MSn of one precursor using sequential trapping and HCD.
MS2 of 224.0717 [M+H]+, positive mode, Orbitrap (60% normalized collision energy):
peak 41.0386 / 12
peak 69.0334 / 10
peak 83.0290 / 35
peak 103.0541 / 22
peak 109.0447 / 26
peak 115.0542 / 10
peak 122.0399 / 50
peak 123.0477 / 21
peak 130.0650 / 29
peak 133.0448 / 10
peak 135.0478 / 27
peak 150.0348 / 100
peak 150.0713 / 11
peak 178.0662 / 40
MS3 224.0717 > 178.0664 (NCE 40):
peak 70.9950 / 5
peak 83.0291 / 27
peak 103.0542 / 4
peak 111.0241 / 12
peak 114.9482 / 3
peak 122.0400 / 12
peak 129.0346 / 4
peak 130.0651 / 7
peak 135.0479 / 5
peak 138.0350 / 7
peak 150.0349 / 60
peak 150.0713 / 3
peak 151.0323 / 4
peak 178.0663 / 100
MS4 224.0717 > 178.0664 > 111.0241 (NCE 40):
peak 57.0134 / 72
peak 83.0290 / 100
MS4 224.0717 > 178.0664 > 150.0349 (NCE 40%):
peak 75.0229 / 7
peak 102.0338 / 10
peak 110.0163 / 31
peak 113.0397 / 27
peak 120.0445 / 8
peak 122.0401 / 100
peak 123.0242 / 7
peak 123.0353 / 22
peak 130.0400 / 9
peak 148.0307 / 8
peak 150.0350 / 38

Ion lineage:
C11H11FNO3+ -(CH2O2)-> C10H9FNO+ -(C4H5N)-> C6H4FO+
C11H11FNO3+ -(CH2O2)-> C10H9FNO+ -(C2H4)-> C8H5FNO+
{"formula": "C11H10FNO3", "smiles": "c1c(N2CCCC2=O)ccc(F)c1C(=O)O", "name": "2-fluoro-5-(2-oxopyrrolidin-1-yl)benzoic acid"}
